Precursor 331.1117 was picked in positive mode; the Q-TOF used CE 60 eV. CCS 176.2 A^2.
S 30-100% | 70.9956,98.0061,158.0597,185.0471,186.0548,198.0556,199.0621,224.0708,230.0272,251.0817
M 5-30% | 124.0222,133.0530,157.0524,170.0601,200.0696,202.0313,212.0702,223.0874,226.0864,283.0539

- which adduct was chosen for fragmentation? [M+H]+
- Neutral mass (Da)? 330.1038
- Formula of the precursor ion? C17H19N2O3S+
- Main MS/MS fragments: 186.0548 C11H8NO2+; 158.0597 C10H8NO+; 98.0061 C4H4NS+
- Annotation, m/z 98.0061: C4H4NS+
- m/z 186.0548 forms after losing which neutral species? C6H11NOS
- what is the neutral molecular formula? C17H18N2O3S
- Total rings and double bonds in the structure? 10
- Functional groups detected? methoxy, benzene ring, pyridine, thiazole
- Structure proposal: O(Cc1csc(C(C)OC)n1)c1ccnc2cc(OC)ccc12
